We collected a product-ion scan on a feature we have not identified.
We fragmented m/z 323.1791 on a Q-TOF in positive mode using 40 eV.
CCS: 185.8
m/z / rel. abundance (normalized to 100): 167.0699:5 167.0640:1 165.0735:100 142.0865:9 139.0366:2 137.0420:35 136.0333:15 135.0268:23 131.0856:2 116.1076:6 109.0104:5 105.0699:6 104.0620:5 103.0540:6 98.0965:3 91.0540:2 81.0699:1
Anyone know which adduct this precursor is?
[M+H]+
Can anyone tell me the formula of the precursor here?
C17H27N2O2S+
What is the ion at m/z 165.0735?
C10H13S+
Predicted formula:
C17H26N2O2S
Output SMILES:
CCSc1ccc(C(C)NC(=O)N2CCC(CO)CC2)cc1
